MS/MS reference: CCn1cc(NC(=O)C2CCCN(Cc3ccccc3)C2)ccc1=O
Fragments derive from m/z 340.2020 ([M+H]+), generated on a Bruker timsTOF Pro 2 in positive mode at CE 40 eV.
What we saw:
340.2025 3
322.1911 3
202.1231 11
177.1027 4
174.1282 18
165.0669 5
151.0869 3
139.0867 5
138.0790 3
134.0968 6
91.0545 100
84.0808 2
